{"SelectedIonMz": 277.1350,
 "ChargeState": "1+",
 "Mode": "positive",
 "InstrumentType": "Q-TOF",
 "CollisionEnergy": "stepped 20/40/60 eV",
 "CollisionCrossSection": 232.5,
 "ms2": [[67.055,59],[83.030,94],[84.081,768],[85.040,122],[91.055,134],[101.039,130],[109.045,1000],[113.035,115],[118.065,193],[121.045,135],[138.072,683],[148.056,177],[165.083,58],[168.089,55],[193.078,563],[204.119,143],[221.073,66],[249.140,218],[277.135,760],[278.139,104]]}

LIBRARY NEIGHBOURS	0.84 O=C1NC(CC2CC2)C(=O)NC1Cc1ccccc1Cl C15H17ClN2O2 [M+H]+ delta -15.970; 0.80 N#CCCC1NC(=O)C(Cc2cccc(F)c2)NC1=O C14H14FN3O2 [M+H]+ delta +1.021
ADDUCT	[M+H]+
CANDIDATE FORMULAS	C6H19F2N6O2P (+0.7 ppm), C15H17FN2O2 (+1.1 ppm), C15H20N2OS (-6.9 ppm); 18 CHNOPSFCl formulas within 10 ppm
FORMULA	C15H17FN2O2
FRAGMENTS	138.072 C8H9FN+, 109.045 C7H6F+, 84.081 C5H10N+
DIAGNOSTIC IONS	109.045 = fluorobenzyl; 91.055 = benzyl/tropylium
RDBE	8
GROUPS	lactam, benzene ring, piperazine, aryl fluoride
SMILES	Fc1cccc(CC2NC(=O)C(CCC=C)NC2=O)c1
